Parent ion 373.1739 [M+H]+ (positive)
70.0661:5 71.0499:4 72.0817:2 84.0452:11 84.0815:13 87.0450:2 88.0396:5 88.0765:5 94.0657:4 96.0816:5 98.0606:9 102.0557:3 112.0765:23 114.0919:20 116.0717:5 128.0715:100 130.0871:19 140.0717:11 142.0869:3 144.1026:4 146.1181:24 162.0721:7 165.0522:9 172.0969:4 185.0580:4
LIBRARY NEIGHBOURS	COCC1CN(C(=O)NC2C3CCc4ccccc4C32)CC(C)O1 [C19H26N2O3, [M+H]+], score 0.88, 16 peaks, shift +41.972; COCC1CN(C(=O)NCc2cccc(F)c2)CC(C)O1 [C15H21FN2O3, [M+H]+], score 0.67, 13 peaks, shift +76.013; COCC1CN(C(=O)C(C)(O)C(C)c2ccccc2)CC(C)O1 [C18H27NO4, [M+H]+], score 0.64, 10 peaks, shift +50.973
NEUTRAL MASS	372.1661
CANDIDATE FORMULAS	C18H23F3N2O3 (+1.5 ppm), C12H26ClFN6O4 (-5.9 ppm), C15H27F3N2O3S (-7.6 ppm), C13H21F5N6O (-8.3 ppm), C16H31F2O3PS (-9.0 ppm); 80 CHNOPSFCl formulas within 10 ppm
FORMULA	C18H23F3N2O3
FRAGMENTS	146.1181 C7H16NO2+, 128.0715 C6H10NO2+, 112.0765 C6H10NO+
SMILES	COCC1CN(C(=O)NC2CC2c2ccccc2C(F)(F)F)CC(C)O1
INSTRUMENT	Bruker timsTOF Pro 2
COLLISION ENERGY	40 eV
CCS	182.1
